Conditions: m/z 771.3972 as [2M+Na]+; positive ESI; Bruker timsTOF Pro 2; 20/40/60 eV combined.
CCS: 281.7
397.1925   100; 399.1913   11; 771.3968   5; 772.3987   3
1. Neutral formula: C21H30N2O2S
